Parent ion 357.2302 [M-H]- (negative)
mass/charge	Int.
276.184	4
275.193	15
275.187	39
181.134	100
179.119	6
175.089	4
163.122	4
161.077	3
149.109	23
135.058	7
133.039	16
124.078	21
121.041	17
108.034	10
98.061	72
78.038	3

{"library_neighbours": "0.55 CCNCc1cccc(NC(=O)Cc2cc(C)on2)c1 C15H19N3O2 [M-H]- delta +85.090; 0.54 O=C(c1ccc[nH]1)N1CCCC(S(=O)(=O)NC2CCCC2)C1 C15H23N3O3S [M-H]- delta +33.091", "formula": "C20H30N4O2", "smiles": "CC1CC1C(=O)NC1CCN(C(=O)c2c[nH]nc2C2CCCCC2)CC1", "name": "N-[1-(3-cyclohexyl-1H-pyrazole-4-carbonyl)piperidin-4-yl]-2-methylcyclopropane-1-carboxamide", "instrument": "Bruker timsTOF Pro 2", "collision_energy": "60 eV", "ccs": "196.7"}
